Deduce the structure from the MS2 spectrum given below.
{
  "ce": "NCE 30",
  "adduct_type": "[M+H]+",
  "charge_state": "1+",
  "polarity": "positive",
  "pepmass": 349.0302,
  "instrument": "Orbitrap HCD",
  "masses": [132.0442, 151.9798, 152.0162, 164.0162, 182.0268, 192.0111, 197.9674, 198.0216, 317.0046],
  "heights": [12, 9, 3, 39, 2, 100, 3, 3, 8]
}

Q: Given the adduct [M+H]+, what is the neutral mass? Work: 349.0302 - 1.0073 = 348.0229 Da.
Tolerance 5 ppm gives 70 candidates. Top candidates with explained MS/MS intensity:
C10H13ClN6O2S2 -0.2 ppm, 96%
C9H13N6O3PS2 +0.3 ppm, 96%
C12H10F2N2O6S +0.5 ppm, 94%
C8H15ClFN4O4PS +1.5 ppm, 61%
C15H12N2O4S2 -2.7 ppm, 100%
Going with C15H12N2O4S2 here - most fragments fit it, -2.7 ppm off, RDBE 11.
Peak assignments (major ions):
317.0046 C14H9N2O3S2+, loss of methanol (CH4O)
198.0216 C8H8NO3S+, loss of C7H5NOS
192.0111 C9H6NO2S+, loss of C6H7NO2S
164.0162 C8H6NOS+, loss of C7H7NO3S
151.9798 C6H2NO2S+, loss of C9H11NO2S
The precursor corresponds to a C15H12N2O4S2 species with structure c12ccccc1oc(SCC(=O)Nc1ccsc1C(=O)OC)n2.
